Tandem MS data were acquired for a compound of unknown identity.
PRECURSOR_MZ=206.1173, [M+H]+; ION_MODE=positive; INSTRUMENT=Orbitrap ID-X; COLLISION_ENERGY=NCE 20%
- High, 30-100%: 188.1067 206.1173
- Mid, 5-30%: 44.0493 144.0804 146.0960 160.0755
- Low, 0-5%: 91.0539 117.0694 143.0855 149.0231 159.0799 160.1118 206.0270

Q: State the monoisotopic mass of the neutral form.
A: 205.1103
Q: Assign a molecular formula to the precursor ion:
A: C12H16NO2+
Q: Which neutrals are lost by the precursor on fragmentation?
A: H2O (water) to 188.1067
Q: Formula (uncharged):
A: C12H15NO2
Q: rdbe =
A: 6
Q: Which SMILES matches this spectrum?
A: O=C(O)C1CNCC(c2ccccc2)C1
